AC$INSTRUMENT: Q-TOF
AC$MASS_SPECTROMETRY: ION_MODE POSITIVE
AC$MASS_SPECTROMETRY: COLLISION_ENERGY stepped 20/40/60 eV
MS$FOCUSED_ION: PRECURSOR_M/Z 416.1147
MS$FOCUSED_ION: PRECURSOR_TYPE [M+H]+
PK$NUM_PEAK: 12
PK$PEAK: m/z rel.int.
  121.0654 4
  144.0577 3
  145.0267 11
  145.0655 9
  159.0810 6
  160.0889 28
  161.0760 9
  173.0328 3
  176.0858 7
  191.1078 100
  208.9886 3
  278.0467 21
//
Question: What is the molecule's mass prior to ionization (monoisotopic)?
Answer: 415.1065
Question: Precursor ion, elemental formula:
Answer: C19H21F3NO4S+
Question: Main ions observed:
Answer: 278.0467 C11H11F3NO2S+; 208.9886 C7H4F3O2S+; 145.0267 C7H4F3+
Question: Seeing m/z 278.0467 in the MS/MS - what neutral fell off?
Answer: C8H10O2
Question: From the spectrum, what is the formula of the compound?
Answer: C19H20F3NO4S
Question: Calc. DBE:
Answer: 9
Question: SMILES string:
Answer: COc1ccc(C2CCCN2S(=O)(=O)c2ccc(C(F)(F)F)cc2)cc1OC
